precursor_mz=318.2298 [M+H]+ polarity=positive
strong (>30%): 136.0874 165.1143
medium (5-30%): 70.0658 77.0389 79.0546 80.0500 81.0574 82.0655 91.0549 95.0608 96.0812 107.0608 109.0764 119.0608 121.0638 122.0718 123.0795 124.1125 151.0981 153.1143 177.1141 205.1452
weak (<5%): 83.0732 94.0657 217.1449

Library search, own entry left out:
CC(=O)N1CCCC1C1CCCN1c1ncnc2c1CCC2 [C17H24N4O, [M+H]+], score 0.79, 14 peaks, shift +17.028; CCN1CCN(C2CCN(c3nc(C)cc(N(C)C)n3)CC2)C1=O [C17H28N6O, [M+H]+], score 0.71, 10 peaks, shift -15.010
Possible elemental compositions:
C14H28FN5O2 (-0.6 ppm), C15H32N3O2P (-2.2 ppm), C17H27N5O (+3.0 ppm), C17H35NS2 (+4.5 ppm); 8 CHNOPSFCl formulas within 10 ppm
MolecularFormula:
C17H27N5O
Does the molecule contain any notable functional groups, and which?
amide; pyrrolidine; pyrimidine
Assigned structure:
CC(=O)N1CCCC1C1CCCN1c1nc(C)cc(N(C)C)n1
Which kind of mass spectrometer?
Bruker timsTOF Pro 2
CE:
60 eV
Collision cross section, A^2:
173.2
